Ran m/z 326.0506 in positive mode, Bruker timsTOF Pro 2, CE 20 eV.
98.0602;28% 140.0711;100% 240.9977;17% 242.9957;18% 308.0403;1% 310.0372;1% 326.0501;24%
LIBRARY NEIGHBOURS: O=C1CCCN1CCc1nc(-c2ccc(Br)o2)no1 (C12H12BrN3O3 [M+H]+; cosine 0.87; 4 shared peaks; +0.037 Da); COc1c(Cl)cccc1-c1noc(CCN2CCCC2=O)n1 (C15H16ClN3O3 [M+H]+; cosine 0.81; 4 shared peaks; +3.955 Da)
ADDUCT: [M+H]+
FORMULA: C13H16BrN3O2
FRAGMENTS: 240.9977 C9H10BrN2O+, 140.0711 C7H10NO2+, 98.0602 C5H8NO+
SMILES: Cc1nc(NC(=O)CCN2CCCC2=O)ccc1Br
